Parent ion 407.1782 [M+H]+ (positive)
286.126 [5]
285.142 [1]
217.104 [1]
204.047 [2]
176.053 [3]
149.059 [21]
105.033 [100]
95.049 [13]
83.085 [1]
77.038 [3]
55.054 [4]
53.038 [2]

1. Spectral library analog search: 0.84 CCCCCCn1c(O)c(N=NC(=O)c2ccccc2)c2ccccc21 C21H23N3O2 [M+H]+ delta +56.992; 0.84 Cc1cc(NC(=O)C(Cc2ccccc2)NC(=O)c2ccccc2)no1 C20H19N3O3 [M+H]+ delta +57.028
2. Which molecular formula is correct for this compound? C24H26N2O2S
3. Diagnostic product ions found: 105.033 = benzoyl; 77.038 = phenyl
4. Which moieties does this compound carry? alcohol, benzene ring, thiazole
5. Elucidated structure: N(C(=O)c1ccccc1)=c1scc(-c2ccc(C3CCCCC3)cc2)n1CCO
6. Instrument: Orbitrap ID-X
7. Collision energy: NCE 60
